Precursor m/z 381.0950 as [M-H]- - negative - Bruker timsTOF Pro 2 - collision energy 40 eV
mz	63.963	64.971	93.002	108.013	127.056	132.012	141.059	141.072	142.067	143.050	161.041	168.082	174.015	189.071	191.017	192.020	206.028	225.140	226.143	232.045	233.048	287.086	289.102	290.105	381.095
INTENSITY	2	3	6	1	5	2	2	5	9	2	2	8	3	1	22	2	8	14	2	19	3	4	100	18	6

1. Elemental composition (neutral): C17H22N2O4S2
2. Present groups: sulfonamide, benzene ring, piperidine
3. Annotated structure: CCS(=O)(=O)N1CCC(NS(=O)(=O)c2ccc3ccccc3c2)CC1
